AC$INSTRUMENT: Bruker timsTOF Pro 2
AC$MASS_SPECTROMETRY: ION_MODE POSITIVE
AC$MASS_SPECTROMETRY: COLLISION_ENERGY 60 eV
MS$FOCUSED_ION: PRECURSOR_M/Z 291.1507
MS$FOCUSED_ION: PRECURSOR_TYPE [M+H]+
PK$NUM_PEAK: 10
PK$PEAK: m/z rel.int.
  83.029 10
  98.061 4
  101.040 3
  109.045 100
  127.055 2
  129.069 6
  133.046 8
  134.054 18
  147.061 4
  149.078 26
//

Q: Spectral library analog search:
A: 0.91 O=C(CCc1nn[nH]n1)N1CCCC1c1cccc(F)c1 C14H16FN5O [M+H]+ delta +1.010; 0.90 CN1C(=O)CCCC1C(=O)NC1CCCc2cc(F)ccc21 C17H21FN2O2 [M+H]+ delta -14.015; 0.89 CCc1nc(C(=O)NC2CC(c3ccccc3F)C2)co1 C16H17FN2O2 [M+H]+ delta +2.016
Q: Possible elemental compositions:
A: C9H19FN8S (-1.1 ppm), C16H19FN2O2 (+1.3 ppm), C13H20F2N2O3 (-2.7 ppm), C11H20ClFN6 (+4.2 ppm), C11H19F5N2O (+5.8 ppm); 19 CHNOPSFCl formulas within 10 ppm
Q: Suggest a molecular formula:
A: C16H19FN2O2
Q: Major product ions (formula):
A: 149.078 C10H10F+, 134.054 C9H7F+, 109.045 C7H6F+
Q: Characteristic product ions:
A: 109.045 = fluorobenzyl
Q: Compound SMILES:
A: O=C1CCCC(C(=O)NC2CCCc3cc(F)ccc32)N1
